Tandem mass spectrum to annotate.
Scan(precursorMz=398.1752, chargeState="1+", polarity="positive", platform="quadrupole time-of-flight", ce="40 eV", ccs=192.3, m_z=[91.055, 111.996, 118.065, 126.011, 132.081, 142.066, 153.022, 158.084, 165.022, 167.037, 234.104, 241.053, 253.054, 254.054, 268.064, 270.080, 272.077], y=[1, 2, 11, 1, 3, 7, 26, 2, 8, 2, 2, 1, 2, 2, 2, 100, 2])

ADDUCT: [M+H]+
PRECURSOR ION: C21H25ClN5O+
FRAGMENTS: 270.080 C15H13ClN3+; 165.022 C8H6ClN2+; 153.022 C7H6ClN2+; 142.066 C10H8N+; 118.065 C8H8N+
FORMULA: C21H24ClN5O
RDBE: 12
SMILES: CC(=O)N1CCN(Cc2ccccc2NCc2cn3cc(Cl)ccc3n2)CC1
